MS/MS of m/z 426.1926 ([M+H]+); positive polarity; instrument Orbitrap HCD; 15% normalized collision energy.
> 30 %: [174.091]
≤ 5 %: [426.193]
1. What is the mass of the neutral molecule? 425.1870
2. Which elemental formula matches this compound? C24H28ClN3O2
3. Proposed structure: COc1ccc2c(c1)c(CN1CCC(C(=O)NCc3ccccc3Cl)CC1)cn2C
4. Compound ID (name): N-[(2-CHLOROPHENYL)METHYL]-1-[(5-METHOXY-1-METHYL-1H-INDOL-3-YL)METHYL]PIPERIDINE-4-CARBOXAMIDE
